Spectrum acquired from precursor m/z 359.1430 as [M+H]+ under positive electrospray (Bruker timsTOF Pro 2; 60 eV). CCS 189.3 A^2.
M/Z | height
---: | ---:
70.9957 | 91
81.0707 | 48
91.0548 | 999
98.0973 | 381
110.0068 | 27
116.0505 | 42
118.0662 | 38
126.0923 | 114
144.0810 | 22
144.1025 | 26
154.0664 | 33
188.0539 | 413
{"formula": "C19H22N2O3S", "smiles": "CC1CCC(C(=O)O)CN1C(=O)Cc1csc(Cc2ccccc2)n1"}
